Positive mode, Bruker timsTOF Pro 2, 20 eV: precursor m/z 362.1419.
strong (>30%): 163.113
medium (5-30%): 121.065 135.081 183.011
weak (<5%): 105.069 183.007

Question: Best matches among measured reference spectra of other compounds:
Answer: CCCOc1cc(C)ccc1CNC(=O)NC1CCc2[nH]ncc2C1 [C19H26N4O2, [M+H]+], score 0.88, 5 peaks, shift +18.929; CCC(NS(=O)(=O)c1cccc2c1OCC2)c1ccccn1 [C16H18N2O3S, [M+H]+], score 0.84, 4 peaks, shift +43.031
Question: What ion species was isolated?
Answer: [M+H]+
Question: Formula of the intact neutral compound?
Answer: C19H23NO4S
Question: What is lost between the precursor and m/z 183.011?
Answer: C11H17NO
Question: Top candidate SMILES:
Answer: CCCOc1ccc(CNC(=O)c2ccccc2S(C)(=O)=O)c(C)c1
Question: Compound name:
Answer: 2-methanesulfonyl-N-[(2-methyl-4-propoxyphenyl)methyl]benzamide
